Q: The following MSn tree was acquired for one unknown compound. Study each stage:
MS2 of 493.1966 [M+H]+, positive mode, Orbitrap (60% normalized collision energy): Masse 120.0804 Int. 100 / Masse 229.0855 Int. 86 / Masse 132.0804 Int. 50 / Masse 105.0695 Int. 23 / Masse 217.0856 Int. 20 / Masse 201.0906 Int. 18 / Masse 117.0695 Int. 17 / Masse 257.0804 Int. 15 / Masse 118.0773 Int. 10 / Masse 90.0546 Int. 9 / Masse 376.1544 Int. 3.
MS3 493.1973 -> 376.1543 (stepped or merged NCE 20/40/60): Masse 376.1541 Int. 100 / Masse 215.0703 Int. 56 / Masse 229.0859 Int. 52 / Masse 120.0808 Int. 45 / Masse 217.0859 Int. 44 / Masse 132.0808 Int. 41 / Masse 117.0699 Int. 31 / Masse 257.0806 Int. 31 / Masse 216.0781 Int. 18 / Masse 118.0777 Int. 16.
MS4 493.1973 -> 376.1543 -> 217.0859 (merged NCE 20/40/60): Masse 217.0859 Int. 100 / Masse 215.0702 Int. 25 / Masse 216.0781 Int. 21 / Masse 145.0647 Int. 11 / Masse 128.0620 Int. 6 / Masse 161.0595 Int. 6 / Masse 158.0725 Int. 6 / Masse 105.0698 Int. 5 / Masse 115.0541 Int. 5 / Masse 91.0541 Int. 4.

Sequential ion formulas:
C27H29N2O7+ -(C4H7NO3)-> C23H22NO4+ -(C10H9NO)-> C13H13O3+
{"formula": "C27H28N2O7", "smiles": "Cc1cc(OCC(=O)NC(Cc2ccccc2)C(=O)NCCC(=O)O)c2c3c(c(=O)oc2c1)CCC3", "name": "EiM07-17368"}
